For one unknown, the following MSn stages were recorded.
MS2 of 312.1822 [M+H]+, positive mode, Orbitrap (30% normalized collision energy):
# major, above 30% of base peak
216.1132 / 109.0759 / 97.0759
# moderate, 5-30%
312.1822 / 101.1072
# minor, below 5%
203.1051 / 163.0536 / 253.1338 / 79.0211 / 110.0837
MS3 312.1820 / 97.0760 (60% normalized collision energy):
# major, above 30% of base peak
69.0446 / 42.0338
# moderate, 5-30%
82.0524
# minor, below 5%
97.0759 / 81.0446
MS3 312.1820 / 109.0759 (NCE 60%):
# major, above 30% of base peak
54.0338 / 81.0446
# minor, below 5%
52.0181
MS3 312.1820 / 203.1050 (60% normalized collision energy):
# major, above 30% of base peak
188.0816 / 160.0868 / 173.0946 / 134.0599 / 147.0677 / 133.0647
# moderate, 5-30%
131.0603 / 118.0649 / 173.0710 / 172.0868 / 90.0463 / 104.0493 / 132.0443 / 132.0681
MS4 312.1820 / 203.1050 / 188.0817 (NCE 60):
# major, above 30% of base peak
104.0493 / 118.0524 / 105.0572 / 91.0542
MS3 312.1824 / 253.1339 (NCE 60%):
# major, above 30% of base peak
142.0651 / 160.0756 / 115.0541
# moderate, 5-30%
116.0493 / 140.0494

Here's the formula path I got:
C17H22N5O+, minus C12H13N3O gives C5H9N2+
C17H22N5O+, minus C11H13N3O gives C6H9N2+
C17H22N5O+, minus C6H9N2 gives C11H13N3O+, minus CH3 gives C10H10N3O+
Q: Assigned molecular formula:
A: C17H21N5O
Q: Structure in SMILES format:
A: c1nc(NCc2nccn2CC)n(C)c1-c1ccc(OC)cc1
